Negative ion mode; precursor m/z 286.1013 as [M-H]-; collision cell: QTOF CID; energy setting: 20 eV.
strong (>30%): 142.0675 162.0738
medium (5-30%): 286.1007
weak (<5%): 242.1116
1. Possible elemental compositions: C7H21N5O3S2 (0.0 ppm), C12H15F2N3O3 (+1.5 ppm), C11H20ClF2NO3 (-4.9 ppm), C15H14FN3O2 (+5.5 ppm), C8H22N3O4PS (+6.0 ppm); 28 CHNOPSFCl formulas within 10 ppm
2. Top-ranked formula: C12H15F2N3O3
3. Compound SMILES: O=C(O)Cn1ccc(NC(=O)C2CCC(F)(F)CC2)n1
